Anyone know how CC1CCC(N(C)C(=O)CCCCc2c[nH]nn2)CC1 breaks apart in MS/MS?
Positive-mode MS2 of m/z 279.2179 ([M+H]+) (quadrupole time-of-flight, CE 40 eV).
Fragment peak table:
68.050 / 102
77.039 / 255
79.054 / 599
80.050 / 251
81.057 / 189
81.070 / 634
82.065 / 604
96.081 / 401
97.101 / 366
124.087 / 1000
128.144 / 433
152.082 / 244
